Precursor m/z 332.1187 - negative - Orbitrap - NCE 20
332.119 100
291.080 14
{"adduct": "[M-H]-", "neutral_mass": "333.1259", "candidate_formulas": "C15H19N5O2S (+0.1 ppm), C15H25ClNO3P (-0.2 ppm), C13H21FN3O4P (+1.8 ppm), C12H20FN5O3S (-3.3 ppm), C13H26Cl2FNO3 (-4.2 ppm); 30 CHNOPSFCl formulas within 5 ppm", "formula": "C15H19N5O2S", "rdbe": "9", "name": "N-(prop-2-en-1-yl)-5-[3-(pyrrolidine-1-sulfonyl)phenyl]-4H-1,2,4-triazol-3-amine", "smiles": "C=CCNc1n[nH]c(-c2cccc(S(=O)(=O)N3CCCC3)c2)n1"}
